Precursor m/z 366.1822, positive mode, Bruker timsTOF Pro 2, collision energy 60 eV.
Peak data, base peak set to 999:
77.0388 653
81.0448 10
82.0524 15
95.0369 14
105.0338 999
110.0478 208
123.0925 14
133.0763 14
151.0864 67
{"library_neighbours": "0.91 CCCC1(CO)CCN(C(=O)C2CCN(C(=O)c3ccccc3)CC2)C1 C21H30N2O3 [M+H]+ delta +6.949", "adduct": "[M+H]+", "candidate_formulas": "C21H23N3O3 (+2.7 ppm), C19H25F2N3S (+3.3 ppm), C19H20FN7 (-4.1 ppm), C18H27N3O3S (-6.5 ppm), C11H24ClF4N7 (+8.6 ppm); 53 CHNOPSFCl formulas within 10 ppm", "formula": "C21H23N3O3", "diagnostic_ions": "105.0338 = benzoyl, 77.0388 = phenyl", "smiles": "CC1CN(C(=O)C2CCN(C(=O)c3ccccc3)CC2)c2cccnc2O1"}
